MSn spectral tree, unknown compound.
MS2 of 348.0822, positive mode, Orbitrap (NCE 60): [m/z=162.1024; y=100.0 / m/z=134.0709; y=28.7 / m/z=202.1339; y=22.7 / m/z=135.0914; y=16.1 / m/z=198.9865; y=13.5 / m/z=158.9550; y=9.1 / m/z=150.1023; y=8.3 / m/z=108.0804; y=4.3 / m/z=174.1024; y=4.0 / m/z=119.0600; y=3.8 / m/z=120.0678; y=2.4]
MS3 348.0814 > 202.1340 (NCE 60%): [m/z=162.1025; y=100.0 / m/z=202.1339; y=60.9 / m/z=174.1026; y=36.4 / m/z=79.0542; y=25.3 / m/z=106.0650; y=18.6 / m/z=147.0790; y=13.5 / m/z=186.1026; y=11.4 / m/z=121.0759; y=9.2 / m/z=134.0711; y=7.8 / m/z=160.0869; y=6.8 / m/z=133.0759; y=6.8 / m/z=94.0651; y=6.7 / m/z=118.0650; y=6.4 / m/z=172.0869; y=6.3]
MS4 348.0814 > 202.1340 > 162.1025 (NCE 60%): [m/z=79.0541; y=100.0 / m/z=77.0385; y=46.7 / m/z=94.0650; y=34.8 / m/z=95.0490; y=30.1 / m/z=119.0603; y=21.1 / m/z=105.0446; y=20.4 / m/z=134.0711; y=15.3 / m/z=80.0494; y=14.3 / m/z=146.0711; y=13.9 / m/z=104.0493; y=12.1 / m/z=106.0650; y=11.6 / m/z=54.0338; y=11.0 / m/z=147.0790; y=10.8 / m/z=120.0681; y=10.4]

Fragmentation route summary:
C15H19BrN5+ -(C3H3BrN2)-> C12H16N3+ -(C3H4)-> C9H12N3+
1. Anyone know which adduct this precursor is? [M+H]+
2. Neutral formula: C15H18BrN5
3. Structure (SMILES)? Brc1cnn(CC2CN(c3ncnc4c3CCCC4)C2)c1
